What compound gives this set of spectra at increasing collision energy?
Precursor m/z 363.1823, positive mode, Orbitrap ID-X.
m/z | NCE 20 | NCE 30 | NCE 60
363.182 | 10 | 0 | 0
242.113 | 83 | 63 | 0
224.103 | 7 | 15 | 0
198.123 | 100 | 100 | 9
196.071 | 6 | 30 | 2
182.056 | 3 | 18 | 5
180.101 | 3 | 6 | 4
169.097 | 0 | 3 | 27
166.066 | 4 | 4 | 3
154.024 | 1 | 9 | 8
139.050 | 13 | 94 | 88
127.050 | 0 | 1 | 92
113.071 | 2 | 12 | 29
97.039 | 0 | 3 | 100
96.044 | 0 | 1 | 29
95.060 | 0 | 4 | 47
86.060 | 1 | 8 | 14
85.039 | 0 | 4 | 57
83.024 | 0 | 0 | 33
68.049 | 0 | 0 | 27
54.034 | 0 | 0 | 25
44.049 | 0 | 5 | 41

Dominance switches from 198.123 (C9H16N3O2+) to 97.039 (C4H5N2O+) across the collision energy range.
Adduct: [M+H]+
Formula: C18H23FN4O3
Smiles: CCc1ccc(NC(=O)N2CCC3(C2)NC(=O)N(C(C)C)C3=O)cc1F
